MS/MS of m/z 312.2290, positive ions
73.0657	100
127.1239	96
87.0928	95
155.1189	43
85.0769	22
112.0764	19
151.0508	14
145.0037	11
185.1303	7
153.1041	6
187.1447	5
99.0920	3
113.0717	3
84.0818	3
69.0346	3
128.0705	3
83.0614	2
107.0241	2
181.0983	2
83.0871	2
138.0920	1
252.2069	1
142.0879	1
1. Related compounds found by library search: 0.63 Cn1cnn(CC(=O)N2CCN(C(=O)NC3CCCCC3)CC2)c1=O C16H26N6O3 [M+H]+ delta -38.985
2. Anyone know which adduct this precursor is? [M+H]+
3. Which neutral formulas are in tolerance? C9H29N9OS (+0.5 ppm), C16H29N3O3 (+2.7 ppm), C16H32ClF2N (+8.3 ppm), C11H27F2N7O (-9.0 ppm); 11 CHNOPSFCl formulas within 10 ppm
4. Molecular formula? C16H29N3O3
5. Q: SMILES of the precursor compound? C1CCCC(NC(=O)N2CCN(C(=O)C(C)(C)OC)CC2)C1
6. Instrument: Bruker timsTOF Pro 2
7. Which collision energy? 40 eV
8. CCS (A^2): 174.4
